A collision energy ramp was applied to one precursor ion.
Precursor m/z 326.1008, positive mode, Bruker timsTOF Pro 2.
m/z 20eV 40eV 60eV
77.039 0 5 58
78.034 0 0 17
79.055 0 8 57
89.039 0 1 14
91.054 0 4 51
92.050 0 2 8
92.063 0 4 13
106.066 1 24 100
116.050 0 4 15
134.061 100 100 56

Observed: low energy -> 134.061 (C8H8NO+) base peak; high energy -> 106.066 (C7H8N+) base peak.
Selected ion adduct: [M+H]+
Base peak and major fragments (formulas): 134.061 C8H8NO+, 116.050 C8H6N+, 106.066 C7H8N+, 91.054 C7H7+, 89.039 C7H5+, 79.055 C6H7+, 77.039 C6H5+
Elemental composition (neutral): C16H14F3NO3
Q: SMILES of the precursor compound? NC(=O)c1cccc(COc2ccccc2OCC(F)(F)F)c1
Putative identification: 3-{[2-(2,2,2-trifluoroethoxy)phenoxy]methyl}benzamide
